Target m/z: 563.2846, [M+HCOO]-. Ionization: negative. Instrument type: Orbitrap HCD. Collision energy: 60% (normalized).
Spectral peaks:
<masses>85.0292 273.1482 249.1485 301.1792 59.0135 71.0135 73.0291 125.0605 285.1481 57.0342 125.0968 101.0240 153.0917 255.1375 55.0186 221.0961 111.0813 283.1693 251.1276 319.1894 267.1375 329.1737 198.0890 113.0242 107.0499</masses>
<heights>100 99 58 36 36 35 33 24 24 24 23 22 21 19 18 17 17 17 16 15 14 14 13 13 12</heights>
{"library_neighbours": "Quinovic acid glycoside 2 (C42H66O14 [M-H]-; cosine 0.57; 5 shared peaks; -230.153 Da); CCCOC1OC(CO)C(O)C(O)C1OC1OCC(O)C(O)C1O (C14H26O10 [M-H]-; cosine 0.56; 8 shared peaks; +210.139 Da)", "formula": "C29H42O8", "fragments": "301.1792 C19H25O3-; 273.1482 C17H21O3-; 249.1485 C15H21O3-; 125.0605 C7H9O2-; 85.0292 C4H5O2-; 73.0291 C3H5O2-; 71.0135 C3H3O2-; 59.0135 C2H3O2-", "np_class": "Terpenoids; Steroids; Ecdysteroids", "smiles": "C1(C)C(=O)OC(C)C1CC(=O)C(C)(O)C1CCC2(O)C3=CC(=O)C4CC(O)C(O)CC4(C)C3CCC12C"}
